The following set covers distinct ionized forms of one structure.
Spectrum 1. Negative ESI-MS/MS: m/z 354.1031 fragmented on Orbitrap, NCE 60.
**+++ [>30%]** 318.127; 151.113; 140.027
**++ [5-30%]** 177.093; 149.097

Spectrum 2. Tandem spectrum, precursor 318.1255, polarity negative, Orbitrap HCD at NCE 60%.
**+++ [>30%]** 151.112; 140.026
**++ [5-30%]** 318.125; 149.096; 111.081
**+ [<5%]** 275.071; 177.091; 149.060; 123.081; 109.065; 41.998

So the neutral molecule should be 319.1337 from 354.1031 as [M+Cl]-; 319.1328 from 318.1255 as [M-H]-.
FORMULA: C18H22ClNO2
FRAGMENTS: from the [M+Cl]- precursor, 318.127 C18H21ClNO2-; 177.093 C11H13O2-; 151.113 C10H15O-; 149.097 C10H13O-; 140.027 C7H7ClN-
SMILES: Cc1ccc(NC(=O)C23CCC(C)(C(=O)C2)C3(C)C)cc1Cl
